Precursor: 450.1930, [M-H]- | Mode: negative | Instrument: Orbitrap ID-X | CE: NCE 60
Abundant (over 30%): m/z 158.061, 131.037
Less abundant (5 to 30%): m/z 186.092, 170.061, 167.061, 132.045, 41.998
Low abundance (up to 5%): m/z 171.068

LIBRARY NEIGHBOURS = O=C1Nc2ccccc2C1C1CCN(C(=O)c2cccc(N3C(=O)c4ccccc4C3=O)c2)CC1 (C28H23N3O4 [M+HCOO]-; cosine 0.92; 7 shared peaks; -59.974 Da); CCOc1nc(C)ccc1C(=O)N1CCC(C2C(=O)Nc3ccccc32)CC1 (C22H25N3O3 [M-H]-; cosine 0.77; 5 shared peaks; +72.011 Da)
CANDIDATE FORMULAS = C19H29N7O4S (+0.2 ppm), C21H32F3NO4S (-0.3 ppm), C15H34FN3O9S (+0.7 ppm), C27H25N5O2 (-1.2 ppm), C18H34ClN5O4S (-3.8 ppm); 78 CHNOPSFCl formulas within 5 ppm
FORMULA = C27H25N5O2
FRAGMENTS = 186.092 C12H12NO-; 171.068 C9H7N4-; 170.061 C11H8NO-; 167.061 C11H7N2-; 158.061 C10H8NO-; 132.045 C8H6NO-; 41.998 CNO-
RDBE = 18
SMILES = Cc1nn(-c2ccccc2)c2nc(C(=O)N3CCC(C4C(=O)Nc5ccccc54)CC3)ccc12
